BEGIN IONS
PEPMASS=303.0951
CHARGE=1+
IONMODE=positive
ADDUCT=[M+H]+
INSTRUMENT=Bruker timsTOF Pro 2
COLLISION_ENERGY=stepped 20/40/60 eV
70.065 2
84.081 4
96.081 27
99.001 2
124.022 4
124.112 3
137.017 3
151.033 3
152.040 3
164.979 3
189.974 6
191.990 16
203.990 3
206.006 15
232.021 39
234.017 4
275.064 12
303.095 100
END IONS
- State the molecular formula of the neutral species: C11H18N4O2S2
- Top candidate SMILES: NS(=O)(=O)c1cnc(N2CCC(N3CCCC3)C2)s1
